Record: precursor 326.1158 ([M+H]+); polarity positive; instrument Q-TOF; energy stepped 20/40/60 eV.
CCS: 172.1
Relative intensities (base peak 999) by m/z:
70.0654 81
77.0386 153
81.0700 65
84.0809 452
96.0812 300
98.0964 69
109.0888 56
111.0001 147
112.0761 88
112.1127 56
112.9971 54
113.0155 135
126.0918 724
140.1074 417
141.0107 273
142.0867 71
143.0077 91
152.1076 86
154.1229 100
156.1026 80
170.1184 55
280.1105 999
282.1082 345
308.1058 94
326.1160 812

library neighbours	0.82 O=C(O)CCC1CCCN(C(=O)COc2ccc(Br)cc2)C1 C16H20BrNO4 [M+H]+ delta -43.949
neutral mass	325.1081
candidate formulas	C11H17F2N3O6 (-0.1 ppm), C15H12FN7O (-0.7 ppm), C16H20ClNO4 (+1.3 ppm), C22H15NO2 (-5.4 ppm), C13H24ClNO4S (-9.0 ppm); 56 CHNOPSFCl formulas within 10 ppm
formula	C16H20ClNO4
precursor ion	C16H21ClNO4+
fragments	280.1105 C15H19ClNO2+; 141.0107 C7H6ClO+; 140.1074 C8H14NO+; 126.0918 C7H12NO+; 111.0001 C6H4Cl+; 96.0812 C6H10N+; 84.0809 C5H10N+; 77.0386 C6H5+
name	3-{1-[2-(2-chlorophenoxy)acetyl]piperidin-3-yl}propanoic acid
smiles	O=C(O)CCC1CCCN(C(=O)COc2ccccc2Cl)C1
